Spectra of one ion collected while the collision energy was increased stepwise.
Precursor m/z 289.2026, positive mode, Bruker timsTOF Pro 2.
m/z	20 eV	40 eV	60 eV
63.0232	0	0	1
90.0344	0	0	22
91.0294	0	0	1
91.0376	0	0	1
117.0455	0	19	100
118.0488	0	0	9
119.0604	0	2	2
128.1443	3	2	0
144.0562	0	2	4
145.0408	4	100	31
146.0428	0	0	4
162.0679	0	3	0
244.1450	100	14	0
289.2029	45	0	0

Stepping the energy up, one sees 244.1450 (C14H18N3O+) lose its lead to 117.0455 (C7H5N2+).
Question: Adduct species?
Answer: [M+H]+
Question: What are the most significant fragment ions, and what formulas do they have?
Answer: 244.1450 C14H18N3O+; 145.0408 C8H5N2O+; 117.0455 C7H5N2+
Question: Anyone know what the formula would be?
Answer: C16H24N4O
Question: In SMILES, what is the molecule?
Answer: CC(C)CC(CN(C)C)NC(=O)c1ccc2nccn2c1
